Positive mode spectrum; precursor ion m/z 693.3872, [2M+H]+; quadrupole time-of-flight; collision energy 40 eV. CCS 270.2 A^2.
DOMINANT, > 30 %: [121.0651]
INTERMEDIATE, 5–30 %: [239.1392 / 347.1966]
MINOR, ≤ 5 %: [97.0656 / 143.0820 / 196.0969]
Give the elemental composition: C19H26N2O4. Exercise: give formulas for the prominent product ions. 347.1966 C19H27N2O4+, 239.1392 C12H19N2O3+, 143.0820 C6H11N2O2+, 121.0651 C8H9O+. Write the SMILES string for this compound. COc1ccc(CN2CC(C(=O)NCCC3CCCO3)CC2=O)cc1. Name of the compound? 1-[(4-methoxyphenyl)methyl]-5-oxo-N-[2-(oxolan-2-yl)ethyl]pyrrolidine-3-carboxamide.
